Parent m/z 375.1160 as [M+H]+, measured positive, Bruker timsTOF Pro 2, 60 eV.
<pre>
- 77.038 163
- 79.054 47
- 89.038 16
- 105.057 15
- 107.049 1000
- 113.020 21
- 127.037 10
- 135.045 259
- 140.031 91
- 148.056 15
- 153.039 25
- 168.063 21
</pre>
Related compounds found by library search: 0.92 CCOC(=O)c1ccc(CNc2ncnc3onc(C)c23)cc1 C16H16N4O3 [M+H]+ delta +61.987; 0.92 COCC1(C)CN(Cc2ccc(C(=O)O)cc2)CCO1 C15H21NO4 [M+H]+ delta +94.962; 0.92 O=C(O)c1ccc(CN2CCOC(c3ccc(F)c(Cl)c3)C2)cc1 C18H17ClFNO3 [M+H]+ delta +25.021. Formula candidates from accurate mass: C17H21F2O5P (-2.0 ppm), C19H16F2N2O4 (+2.4 ppm), C18H24ClFO3S (-8.4 ppm), C17H24ClFN2S2 (+9.0 ppm); 137 CHNOPSFCl formulas within 10 ppm. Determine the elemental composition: C19H16F2N2O4. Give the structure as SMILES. O=C(O)c1ccc(CNC(=O)C2CCN(c3ccc(F)c(F)c3)C2=O)cc1.
